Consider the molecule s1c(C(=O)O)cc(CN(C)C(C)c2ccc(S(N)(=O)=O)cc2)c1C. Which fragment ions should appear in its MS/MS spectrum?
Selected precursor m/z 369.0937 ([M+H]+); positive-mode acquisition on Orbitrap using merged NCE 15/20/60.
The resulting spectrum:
# dominant, > 30 %
155.0160
# intermediate, 5–30 %
186.0585,127.0211,184.0427,120.0807,369.0940,137.0055,67.0540,111.0262,95.0489
# minor, ≤ 5 %
121.0647,109.0105,215.0853,103.0540,44.9792
